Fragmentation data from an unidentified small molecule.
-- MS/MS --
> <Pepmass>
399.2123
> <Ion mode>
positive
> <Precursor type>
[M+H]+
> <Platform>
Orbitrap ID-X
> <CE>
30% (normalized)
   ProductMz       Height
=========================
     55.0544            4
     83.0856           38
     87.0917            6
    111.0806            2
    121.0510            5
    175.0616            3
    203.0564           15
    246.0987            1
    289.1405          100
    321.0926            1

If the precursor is [M+H]+, then M = 399.2123 - 1.0073 = 398.2050 Da.
Note: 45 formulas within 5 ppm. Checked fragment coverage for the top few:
C14H27N10O2P -1.5 ppm, 99%
C15H27ClN10O -1.9 ppm, 99%
C20H34N2O2S2 -2.9 ppm, 97%
C20H26N6O3 -4.1 ppm, 99%
Coverage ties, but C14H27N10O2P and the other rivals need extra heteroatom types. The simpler C20H26N6O3 is right (-4.1 ppm; RDBE 11).
Fragments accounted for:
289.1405 C13H17N6O2+, loss of C7H10O
203.0564 C9H7N4O2+, loss of C11H20N2O
121.0510 C5H5N4+, loss of C15H22N2O3
87.0917 C4H11N2+, loss of C16H16N4O3
83.0856 C6H11+, loss of C14H16N6O3
55.0544 C4H7+, loss of C16H20N6O3
Substructures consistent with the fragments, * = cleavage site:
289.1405 *N1CCN(C(=O)CCc2nc(-c3ncccn3)no2)CC1
203.0564 *C(=O)CCc1nc(-c2ncccn2)no1
87.0917 *N1CCN(*)CC1
83.0856 *C1CCCCC1
Match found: C20H26N6O3 / n1oc(CCC(=O)N2CCN(C(=O)C3CCCCC3)CC2)nc1-c1ncccn1
